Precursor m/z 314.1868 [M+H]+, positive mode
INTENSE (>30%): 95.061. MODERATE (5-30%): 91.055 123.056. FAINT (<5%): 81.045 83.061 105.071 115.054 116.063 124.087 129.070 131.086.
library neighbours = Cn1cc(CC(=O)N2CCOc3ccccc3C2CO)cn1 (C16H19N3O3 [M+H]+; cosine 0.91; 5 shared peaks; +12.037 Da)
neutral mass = 313.1790
candidate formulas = C10H25ClFN7O (+0.7 ppm), C13H26F3N3S (-1.4 ppm), C18H23N3O2 (+1.6 ppm), C13H23F4N3O (+5.7 ppm); 26 CHNOPSFCl formulas within 10 ppm
formula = C18H23N3O2
precursor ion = C18H24N3O2+
smiles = CN(Cc1nccn1C)C(=O)COc1ccc2c(c1)CCCC2
instrument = Bruker timsTOF Pro 2
collision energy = 60 eV
ccs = 170.4
